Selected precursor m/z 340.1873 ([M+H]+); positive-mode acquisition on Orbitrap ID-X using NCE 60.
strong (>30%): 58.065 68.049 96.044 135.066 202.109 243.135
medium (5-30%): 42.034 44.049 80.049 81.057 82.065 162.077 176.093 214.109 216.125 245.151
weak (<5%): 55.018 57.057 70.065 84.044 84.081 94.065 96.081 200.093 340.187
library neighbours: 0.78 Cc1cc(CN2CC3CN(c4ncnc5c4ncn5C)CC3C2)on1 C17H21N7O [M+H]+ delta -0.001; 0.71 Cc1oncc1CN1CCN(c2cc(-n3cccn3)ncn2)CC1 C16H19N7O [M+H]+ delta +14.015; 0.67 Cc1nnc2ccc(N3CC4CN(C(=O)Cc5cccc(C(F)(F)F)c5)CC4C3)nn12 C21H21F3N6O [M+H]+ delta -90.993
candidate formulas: C16H31ClFNOS (+0.4 ppm), C22H23F2N (+0.5 ppm), C13H26FN3O6 (-1.6 ppm), C17H21N7O (-2.2 ppm); 17 CHNOPSFCl formulas within 5 ppm
formula: C17H21N7O
smiles: Cc1cc(CN2CC3CN(c4ccc5nnc(C)n5n4)CC3C2)on1
